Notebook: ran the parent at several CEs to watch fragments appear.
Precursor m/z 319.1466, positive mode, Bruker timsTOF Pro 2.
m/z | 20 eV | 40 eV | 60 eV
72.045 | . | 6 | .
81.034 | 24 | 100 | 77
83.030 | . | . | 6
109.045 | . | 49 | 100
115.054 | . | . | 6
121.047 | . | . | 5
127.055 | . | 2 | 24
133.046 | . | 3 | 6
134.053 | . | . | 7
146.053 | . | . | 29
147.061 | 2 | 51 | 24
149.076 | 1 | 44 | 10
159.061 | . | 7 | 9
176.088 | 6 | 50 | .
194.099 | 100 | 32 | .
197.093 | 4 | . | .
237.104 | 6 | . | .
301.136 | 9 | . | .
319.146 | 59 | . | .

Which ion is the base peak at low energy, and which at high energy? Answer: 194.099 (C11H13FNO+) and 109.045 (C7H6F+), respectively.
Q: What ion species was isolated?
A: [M+H]+
Q: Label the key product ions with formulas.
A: 194.099 C11H13FNO+; 176.088 C11H11FN+; 149.076 C10H10F+; 147.061 C10H8F+; 146.053 C10H7F+; 127.055 C10H7+; 109.045 C7H6F+
Q: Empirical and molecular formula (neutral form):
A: C17H19FN2O3
Q: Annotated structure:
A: O=C(CN1CC(O)CC1c1cccc(F)c1)NCc1ccco1
Q: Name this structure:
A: 2-[2-(3-fluorophenyl)-4-hydroxypyrrolidin-1-yl]-N-[(furan-2-yl)methyl]acetamide
